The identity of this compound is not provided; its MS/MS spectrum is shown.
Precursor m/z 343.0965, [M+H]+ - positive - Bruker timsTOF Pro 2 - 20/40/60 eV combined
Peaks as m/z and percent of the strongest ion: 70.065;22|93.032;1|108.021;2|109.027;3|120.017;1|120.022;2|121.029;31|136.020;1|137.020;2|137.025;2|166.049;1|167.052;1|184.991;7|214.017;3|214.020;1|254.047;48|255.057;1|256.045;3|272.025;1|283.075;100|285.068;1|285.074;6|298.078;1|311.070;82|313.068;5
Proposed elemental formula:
C14H18N2O6S
Structure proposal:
O=S(=O)(c1ccc(OCC(N)=O)c(C(=O)OC)c1)N1CCCC1
